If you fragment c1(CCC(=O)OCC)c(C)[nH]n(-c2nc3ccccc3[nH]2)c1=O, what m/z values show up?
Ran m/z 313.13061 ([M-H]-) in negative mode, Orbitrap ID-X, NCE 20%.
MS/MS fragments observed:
strong (>30%): 213.07727 313.12965
medium (5-30%): 225.07728 267.08771
